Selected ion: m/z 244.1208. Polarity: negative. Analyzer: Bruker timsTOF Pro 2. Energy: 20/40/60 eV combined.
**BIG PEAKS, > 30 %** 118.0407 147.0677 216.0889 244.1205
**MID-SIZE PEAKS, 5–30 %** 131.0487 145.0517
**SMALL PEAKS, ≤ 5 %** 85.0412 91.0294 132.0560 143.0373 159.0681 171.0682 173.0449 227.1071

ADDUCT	[M-H]-
FORMULA	C12H15N5O
SMILES	NC1(C(=O)NCc2nc3cccnc3[nH]2)CCC1
